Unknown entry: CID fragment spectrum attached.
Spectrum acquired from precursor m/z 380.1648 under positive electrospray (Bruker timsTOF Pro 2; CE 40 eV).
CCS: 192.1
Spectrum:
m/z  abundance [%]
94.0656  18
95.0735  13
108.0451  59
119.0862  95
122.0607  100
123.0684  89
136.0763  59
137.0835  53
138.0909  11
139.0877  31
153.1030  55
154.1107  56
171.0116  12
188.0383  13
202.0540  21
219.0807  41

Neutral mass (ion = [M+H]+): 380.1648 - 1.0073 = 379.1575 Da.
Formula: C18H25N3O4S, +2.5 ppm, RDBE 8 (one of 83 candidates at 10 ppm).
Going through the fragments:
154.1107 C8H14N2O+, loss of C10H12NO3S
153.1030 C8H13N2O+, loss of C10H13NO3S
136.0763 C8H10NO+, loss of C10H16N2O3S
123.0684 C7H9NO+, loss of C11H17N2O3S
122.0607 C7H8NO+, loss of C11H18N2O3S
119.0862 C9H11+, loss of C9H15N3O4S
108.0451 C6H6NO+, loss of C12H20N2O3S
Spectrum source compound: CCc1cccc(CNC(=O)N2CC3(C2)C(C(=O)NC)CCS3(=O)=O)c1, C18H25N3O4S.
